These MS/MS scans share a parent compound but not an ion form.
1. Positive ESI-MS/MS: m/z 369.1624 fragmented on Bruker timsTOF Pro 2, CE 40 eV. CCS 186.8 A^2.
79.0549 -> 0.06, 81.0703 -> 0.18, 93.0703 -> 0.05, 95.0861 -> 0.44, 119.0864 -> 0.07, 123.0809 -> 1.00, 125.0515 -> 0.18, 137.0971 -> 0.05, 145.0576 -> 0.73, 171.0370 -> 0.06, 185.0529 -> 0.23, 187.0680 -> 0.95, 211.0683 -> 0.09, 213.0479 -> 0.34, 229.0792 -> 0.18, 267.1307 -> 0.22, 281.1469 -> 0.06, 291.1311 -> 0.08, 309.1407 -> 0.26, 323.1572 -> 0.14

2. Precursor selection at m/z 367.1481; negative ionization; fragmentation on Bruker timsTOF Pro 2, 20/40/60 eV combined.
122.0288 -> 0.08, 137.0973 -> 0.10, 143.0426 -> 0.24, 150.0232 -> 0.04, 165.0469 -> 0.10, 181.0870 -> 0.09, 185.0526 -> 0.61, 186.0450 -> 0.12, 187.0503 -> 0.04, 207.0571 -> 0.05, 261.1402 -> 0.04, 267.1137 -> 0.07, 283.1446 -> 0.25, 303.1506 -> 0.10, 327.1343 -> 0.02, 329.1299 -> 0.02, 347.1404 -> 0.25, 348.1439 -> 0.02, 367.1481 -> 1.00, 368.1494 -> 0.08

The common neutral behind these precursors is 368.1551 from 369.1624 as [M+H]+; 368.1554 from 367.1481 as [M-H]-.
FORMULA	C18H22F2N2O4
FRAGMENTS	from the [M+H]+ precursor, 213.0479 C9H7F2N2O2+, 187.0680 C8H9F2N2O+, 145.0576 C6H7F2N2+, 123.0809 C8H11O+, 95.0861 C7H11+
SMILES	CC(=O)Nc1cc(NC(=O)CC2(CC(=O)O)CCCCC2)c(F)cc1F
